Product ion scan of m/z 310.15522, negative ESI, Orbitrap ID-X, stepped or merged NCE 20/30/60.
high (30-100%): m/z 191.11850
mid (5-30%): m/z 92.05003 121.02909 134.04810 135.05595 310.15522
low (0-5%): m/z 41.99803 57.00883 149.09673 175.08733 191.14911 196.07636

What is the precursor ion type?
[M-H]-
Give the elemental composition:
C18H21N3O2
Deduced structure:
CC(C)(C)N(NC(=O)Nc1ccccc1)C(=O)c1ccccc1
